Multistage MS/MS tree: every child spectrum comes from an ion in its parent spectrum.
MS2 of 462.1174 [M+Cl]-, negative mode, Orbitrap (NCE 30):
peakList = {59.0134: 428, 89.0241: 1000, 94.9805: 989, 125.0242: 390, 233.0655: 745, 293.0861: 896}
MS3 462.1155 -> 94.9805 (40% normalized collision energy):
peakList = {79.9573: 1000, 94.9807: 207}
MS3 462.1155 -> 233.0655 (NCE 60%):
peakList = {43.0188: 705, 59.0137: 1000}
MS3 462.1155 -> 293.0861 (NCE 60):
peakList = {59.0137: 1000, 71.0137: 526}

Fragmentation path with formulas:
C19H25ClNO10- -(C10H12ClNO3)-> C9H13O7-
C19H25ClNO10- -(C8H8ClNO)-> C11H17O9-
{"formula": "C19H25NO10", "class": "Organooxygen compounds / Carbohydrates and carbohydrate conjugates", "smiles": "OCC1(O)COC(OCC2OC(Oc3c[nH]c4ccccc34)C(O)C(O)C2O)C1O"}
